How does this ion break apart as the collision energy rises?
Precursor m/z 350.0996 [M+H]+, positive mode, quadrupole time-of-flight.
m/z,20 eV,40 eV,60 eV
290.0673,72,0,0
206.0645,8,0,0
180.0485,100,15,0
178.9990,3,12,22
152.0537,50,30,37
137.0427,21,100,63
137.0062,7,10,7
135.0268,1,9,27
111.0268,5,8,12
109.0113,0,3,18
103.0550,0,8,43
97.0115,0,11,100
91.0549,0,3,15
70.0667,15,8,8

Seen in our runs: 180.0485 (C9H10NOS+) tops the low-energy scan, 97.0115 (C5H5S+) tops the high-energy scan.
What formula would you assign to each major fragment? 290.0673 C15H16NOS2+; 180.0485 C9H10NOS+; 152.0537 C8H10NS+; 137.0427 C8H9S+; 135.0268 C8H7S+; 111.0268 C6H7S+; 109.0113 C6H5S+; 97.0115 C5H5S+. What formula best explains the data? C16H19N3O2S2. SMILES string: NC(=O)NC(CC(=O)N1CCCC1c1cccs1)c1cccs1.
